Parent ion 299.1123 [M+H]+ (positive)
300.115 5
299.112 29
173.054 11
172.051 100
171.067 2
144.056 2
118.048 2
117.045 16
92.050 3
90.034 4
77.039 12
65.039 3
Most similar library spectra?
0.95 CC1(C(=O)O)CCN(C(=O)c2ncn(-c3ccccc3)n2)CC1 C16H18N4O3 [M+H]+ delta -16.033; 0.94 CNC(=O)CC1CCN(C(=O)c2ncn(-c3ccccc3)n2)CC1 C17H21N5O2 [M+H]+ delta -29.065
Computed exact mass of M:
298.1041
Give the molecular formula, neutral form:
C13H13F3N4O
Precursor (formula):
C13H14F3N4O+
Which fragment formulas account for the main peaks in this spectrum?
172.051 C9H6N3O+, 77.039 C6H5+
Notable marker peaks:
77.039 = phenyl
Key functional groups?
amide, benzene ring, trifluoromethyl
Best-matching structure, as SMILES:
c1ccc(-n2cnc(C(=O)NC(CC)C(F)(F)F)n2)cc1
Which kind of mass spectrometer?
Bruker timsTOF Pro 2
Which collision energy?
20/40/60 eV combined
Collision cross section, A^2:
169.1
